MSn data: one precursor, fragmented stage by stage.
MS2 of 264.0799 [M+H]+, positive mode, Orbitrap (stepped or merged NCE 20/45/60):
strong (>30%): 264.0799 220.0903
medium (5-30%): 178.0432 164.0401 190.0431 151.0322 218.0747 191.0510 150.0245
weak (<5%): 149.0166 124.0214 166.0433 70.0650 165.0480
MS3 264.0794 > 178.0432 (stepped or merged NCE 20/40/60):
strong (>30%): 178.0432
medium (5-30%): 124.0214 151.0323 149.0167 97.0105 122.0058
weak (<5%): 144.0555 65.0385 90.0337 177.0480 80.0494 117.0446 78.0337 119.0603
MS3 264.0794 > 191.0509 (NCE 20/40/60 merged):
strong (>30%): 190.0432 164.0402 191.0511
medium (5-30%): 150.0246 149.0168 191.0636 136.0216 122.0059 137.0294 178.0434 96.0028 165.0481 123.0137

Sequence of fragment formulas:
C12H14N3O2S+ -(C4H6O2)-> C8H8N3S+
C12H14N3O2S+ -(C3H5O2)-> C9H9N3S+
- Which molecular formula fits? C12H13N3O2S
- Which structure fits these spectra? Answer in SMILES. Cc1cc2c(N3CCCC3C(=O)O)ncnc2s1
